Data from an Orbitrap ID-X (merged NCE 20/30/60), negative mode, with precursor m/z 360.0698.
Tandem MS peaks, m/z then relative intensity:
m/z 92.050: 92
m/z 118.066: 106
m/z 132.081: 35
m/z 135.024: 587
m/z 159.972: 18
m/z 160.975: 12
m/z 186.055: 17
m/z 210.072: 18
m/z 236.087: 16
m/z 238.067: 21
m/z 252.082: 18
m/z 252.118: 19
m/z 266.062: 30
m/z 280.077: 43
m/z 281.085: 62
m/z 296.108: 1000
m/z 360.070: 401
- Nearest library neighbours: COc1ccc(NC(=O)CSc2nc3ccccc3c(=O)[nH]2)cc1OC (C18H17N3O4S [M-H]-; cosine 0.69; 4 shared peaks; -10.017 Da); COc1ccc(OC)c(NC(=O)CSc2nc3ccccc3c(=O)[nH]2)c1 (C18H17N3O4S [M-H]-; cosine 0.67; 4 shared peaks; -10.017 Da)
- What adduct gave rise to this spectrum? [M-H]-
- Formula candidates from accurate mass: C12H19Cl2F2N3O3 (-0.2 ppm), C11H20ClNO10 (-1.4 ppm), C10H12FN7O7 (-3.2 ppm), C18H16FNO4S (-3.7 ppm), C11H16N5O7P (-4.6 ppm); 54 CHNOPSFCl formulas within 5 ppm
- Give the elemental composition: C18H16FNO4S
- Chemical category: Stilbenes
- Proposed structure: c1(F)cccc(C2=C(c3ccc(S(N)(=O)=O)cc3)OC(C)(C)C2=O)c1
- Name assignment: Polmacoxib
